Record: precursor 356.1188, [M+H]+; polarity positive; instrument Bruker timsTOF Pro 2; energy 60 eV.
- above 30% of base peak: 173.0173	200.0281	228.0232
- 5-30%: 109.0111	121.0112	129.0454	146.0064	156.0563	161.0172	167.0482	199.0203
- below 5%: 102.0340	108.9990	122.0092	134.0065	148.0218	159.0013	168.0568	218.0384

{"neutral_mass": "355.1103", "precursor_ion": "C17H18N5O2S+", "formula": "C17H17N5O2S", "groups": "amide; pyrrolidine; thiophene; pyrazole; pyrimidine", "smiles": "NC(=O)CC1CCN(C(=O)c2cnn3c(-c4cccs4)ccnc23)C1"}
